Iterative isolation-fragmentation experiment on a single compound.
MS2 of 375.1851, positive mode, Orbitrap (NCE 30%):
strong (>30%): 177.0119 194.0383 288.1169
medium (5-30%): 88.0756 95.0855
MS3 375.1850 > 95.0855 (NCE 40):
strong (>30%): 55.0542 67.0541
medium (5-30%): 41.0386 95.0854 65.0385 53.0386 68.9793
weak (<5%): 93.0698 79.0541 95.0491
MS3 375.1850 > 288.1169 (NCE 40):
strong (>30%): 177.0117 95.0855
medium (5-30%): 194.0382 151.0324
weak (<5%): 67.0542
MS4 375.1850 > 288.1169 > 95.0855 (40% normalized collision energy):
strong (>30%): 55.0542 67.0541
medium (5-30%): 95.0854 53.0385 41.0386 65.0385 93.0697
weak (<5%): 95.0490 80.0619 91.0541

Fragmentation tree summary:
C19H27N4O2S+ -(C12H16N4O2S)-> C7H11+
C19H27N4O2S+ -(C4H9NO)-> C15H18N3OS+ -(C8H7N3OS)-> C7H11+
Which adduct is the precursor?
[M+H]+
Deduce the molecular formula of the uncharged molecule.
C19H26N4O2S
Resolved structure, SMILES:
CC(NC(=O)c1ccc(-c2ccn[nH]2)s1)C1(N2CCOCC2)CCCC1
